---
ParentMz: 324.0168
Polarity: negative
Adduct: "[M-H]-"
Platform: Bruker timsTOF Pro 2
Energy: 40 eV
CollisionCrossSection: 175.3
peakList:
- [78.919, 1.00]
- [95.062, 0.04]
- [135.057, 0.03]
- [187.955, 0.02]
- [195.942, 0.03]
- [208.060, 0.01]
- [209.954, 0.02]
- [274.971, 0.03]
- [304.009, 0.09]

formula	C13H13BrFN3O
smiles	CCc1nccn1CC(=O)Nc1ccc(Br)cc1F
